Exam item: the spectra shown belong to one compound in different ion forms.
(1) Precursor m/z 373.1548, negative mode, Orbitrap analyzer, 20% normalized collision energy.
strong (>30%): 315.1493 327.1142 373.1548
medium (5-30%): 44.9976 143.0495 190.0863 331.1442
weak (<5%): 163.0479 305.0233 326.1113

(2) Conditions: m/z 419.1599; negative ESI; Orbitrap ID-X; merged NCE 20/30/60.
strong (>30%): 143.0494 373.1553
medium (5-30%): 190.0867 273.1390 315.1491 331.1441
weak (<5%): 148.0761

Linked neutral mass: 374.1621 from 373.1548 as [M-H]-, 374.1617 from 419.1599 as [M+HCOO]-
Question: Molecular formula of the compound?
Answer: C23H22N2O3
Question: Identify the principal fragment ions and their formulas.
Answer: from the [M-H]- precursor, 331.1442 C21H19N2O2-, 327.1142 C21H15N2O2-, 315.1493 C21H19N2O-, 190.0863 C11H12NO2-, 143.0495 C10H7O-
Question: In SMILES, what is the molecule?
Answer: C1CCN(C(C)=O)c2cc(NC(=O)COc3ccc4ccccc4c3)ccc21
